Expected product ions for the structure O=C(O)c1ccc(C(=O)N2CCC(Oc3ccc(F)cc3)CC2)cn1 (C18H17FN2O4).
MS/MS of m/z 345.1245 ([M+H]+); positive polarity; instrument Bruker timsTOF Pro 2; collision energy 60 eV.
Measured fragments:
tall: [95.0297 [C6H4F+], 109.0457 [C7H6F+], 123.0612 [C8H8F+], 125.0404 [C7H6FO+], 151.0560 [C9H8FO+]]
medium: [75.0241, 77.0396, 78.0349, 82.0299, 82.0664 [C5H8N+], 84.0815 [C5H10N+], 97.0455 [C6H6F+], 103.0548 [C8H7+], 110.0604 [C6H8NO+], 111.0247 [C6H4FO+], 113.0406 [C6H6FO+], 123.0354, 133.0458 [C9H6F+], 194.0618 [C10H9FNO2+]]
CCS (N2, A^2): 189.2
